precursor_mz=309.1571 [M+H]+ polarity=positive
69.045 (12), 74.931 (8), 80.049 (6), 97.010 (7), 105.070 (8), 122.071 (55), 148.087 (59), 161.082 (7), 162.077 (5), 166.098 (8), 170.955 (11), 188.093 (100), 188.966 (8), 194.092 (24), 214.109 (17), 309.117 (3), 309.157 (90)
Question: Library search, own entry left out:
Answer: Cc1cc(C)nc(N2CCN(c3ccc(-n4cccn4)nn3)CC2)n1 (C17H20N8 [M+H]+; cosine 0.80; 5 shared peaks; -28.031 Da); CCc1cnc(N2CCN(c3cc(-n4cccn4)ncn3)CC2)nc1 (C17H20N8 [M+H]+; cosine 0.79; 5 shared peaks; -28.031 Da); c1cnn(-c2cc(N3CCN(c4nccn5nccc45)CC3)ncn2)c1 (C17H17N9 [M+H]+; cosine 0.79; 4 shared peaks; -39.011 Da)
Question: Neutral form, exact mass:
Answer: 308.1498
Question: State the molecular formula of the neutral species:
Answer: C15H16N8
Question: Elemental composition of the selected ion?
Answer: C15H17N8+
Question: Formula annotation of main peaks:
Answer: 214.109 C11H12N5+; 188.093 C9H10N5+; 148.087 C8H10N3+; 122.071 C6H8N3+; 69.045 C3H5N2+
Question: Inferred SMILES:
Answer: c1cnc(N2CCN(c3cc(-n4ccnc4)ncn3)CC2)nc1
Question: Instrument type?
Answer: Orbitrap ID-X
Question: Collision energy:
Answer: NCE 45%
